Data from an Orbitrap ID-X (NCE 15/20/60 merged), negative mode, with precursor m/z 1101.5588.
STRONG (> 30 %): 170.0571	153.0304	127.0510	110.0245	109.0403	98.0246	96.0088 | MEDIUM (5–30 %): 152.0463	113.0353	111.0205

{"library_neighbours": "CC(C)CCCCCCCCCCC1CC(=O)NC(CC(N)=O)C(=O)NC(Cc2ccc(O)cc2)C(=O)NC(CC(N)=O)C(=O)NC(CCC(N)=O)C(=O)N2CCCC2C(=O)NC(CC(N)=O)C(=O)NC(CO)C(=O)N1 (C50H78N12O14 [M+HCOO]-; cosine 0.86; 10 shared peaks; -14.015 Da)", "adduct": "[M+HCOO]-", "formula": "C49H76N12O14", "class": "Carboxylic acids and derivatives / Amino acids, peptides, and analogues", "np_class": "Amino acids and Peptides; Oligopeptides", "smiles": "C(CCCCCCCC1CC(=O)NC(CC(N)=O)C(=O)NC(Cc2ccc(O)cc2)C(=O)NC(CC(N)=O)C(=O)NC(CCC(N)=O)C(=O)N2CCCC2C(=O)NC(CC(N)=O)C(=O)NC(CO)C(=O)N1)CC(C)C", "name": "Iturin A4", "main_family": "Bacillaceae"}
